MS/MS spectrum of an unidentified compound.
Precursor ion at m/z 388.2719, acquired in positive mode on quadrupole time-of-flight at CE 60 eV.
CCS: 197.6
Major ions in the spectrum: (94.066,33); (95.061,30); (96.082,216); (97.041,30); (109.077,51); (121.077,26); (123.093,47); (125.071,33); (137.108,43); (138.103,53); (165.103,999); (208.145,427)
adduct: [M+H]+
formula: C21H33N5O2
rdbe: 8
groups: tertiary amine; piperidine; pyrazole
smiles: CCn1nccc1C1OCCCC1CN1CCC(c2noc(C(C)C)n2)CC1
